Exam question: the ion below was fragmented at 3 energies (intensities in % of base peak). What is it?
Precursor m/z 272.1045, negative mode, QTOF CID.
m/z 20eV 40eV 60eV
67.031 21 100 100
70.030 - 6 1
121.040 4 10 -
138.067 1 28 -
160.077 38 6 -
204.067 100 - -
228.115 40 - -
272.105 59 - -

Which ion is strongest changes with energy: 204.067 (C11H10NO3-) at the low end, 67.031 (C3H3N2-) at the high end.
Adduct	[M-H]-
Fragments	228.115 C13H14N3O-, 204.067 C11H10NO3-, 160.077 C10H10NO-, 138.067 C6H8N3O-, 67.031 C3H3N2-
Formula	C14H15N3O3
Smiles	O=C(CCn1cccn1)NCc1cccc(C(=O)O)c1
Name	3-{[3-(1H-pyrazol-1-yl)propanamido]methyl}benzoic acid
